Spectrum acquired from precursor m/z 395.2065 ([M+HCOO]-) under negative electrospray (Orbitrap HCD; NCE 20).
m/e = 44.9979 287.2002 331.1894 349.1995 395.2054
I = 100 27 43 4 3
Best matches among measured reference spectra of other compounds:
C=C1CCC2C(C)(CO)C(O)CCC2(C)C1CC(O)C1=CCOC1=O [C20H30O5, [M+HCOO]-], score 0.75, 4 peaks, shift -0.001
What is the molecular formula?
C20H30O5
Key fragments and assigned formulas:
349.1995 C20H29O5-, 331.1894 C20H27O4-, 287.2002 C19H27O2-, 44.9979 CHO2-
Which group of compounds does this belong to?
Lactones / Gamma butyrolactones
Predicted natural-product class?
Terpenoids; Diterpenoids
What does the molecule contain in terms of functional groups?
lactone; alcohol
Can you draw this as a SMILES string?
C=C1CCC2C(C)(CO)C(O)CCC2(C)C1CC=C1C(=O)OCC1O
What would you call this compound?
Andropanolide
Give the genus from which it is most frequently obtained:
Andrographis
